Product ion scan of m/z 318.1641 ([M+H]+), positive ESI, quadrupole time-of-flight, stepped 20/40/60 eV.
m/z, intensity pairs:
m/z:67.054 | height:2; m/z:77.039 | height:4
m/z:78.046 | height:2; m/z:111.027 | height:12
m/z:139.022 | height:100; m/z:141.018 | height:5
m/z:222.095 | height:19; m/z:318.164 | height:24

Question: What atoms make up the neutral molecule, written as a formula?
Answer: C17H23N3OS
Question: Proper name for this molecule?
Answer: 1-(2,5-dimethylthiophene-3-carbonyl)-3-(2-ethyl-1H-imidazol-1-yl)piperidine
Question: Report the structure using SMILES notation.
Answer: CCc1nccn1C1CCCN(C(=O)c2cc(C)sc2C)C1
